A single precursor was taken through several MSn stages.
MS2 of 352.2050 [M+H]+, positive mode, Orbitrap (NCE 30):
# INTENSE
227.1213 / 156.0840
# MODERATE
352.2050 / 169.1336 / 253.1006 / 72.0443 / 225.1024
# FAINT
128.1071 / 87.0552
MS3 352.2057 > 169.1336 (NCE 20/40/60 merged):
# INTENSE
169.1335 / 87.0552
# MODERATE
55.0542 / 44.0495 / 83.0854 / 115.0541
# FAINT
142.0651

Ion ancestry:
C18H30N3O2S+ -(C9H13NOS)-> C9H17N2O+
Question: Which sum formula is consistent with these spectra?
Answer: C18H29N3O2S
Question: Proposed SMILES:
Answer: CC(C)(C)c1csc(C2CN(C(=O)NC3CCCCC3)CCO2)n1
